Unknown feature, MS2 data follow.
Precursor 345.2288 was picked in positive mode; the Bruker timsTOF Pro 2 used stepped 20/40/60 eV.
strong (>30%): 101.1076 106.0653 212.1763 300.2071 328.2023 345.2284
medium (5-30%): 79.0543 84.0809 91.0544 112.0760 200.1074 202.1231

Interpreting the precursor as [M+H]+ gives M = 345.2288 - 1.0073, i.e. 344.2215 Da.
Formula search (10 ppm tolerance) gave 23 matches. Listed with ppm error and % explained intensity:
C19H28N4O2 +0.9 ppm, 100%
C16H29FN4O3 -2.5 ppm, 94%
C17H33N2O3P -3.9 ppm, 59%
C12H25FN10O +5.3 ppm, 100%
C16H32N4O2S -8.9 ppm, 59%
Tie-break: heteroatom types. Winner C19H28N4O2 (+0.9 ppm, RDBE 8); runner-up C12H25FN10O needs more element kinds.
Explaining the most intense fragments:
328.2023 C19H26N3O2+, loss of ammonia (H3N)
300.2071 C18H26N3O+, loss of formamide (or NH3 + CO) (CH3NO)
212.1763 C11H22N3O+, loss of C8H7NO
106.0653 C7H8N+, loss of C12H21N3O2
101.1076 C5H13N2+, loss of C14H16N2O2
91.0544 C7H7+, loss of C12H22N4O2; benzyl/tropylium
84.0809 C5H10N+, loss of C14H19N3O2; tetrahydropyridinium (piperidine type)
Fragment-to-structure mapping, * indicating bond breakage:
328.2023 *C(C(=O)N1CCCC(C(=O)N2CCN(C)CC2)C1)c1ccccc1
212.1763 *N1CCCC(C(=O)N2CCN(C)CC2)C1
106.0653 *C(N)c1ccccc1
101.1076 *N1CCN(C)CC1
Name: 2-amino-1-[3-(4-methylpiperazine-1-carbonyl)piperidin-1-yl]-2-phenylethan-1-one; Formula: C19H28N4O2; SMILES: C1CN(C)CCN1C(=O)C1CCCN(C(=O)C(N)c2ccccc2)C1
